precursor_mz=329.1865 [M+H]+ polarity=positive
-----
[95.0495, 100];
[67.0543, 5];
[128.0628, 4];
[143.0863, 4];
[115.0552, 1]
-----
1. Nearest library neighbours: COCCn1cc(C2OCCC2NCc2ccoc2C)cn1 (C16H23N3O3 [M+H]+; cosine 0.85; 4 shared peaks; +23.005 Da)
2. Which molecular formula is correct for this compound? C19H24N2O3
3. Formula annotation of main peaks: 143.0863 C11H11+, 128.0628 C10H8+, 95.0495 C6H7O+, 67.0543 C5H7+
4. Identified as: 1-[1-(furan-2-yl)ethyl]-1-methyl-3-[(2-phenyloxolan-3-yl)methyl]urea
5. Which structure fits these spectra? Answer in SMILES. CC(c1ccco1)N(C)C(=O)NCC1CCOC1c1ccccc1
6. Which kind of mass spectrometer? Bruker timsTOF Pro 2
7. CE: 40 eV
8. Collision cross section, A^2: 179.0
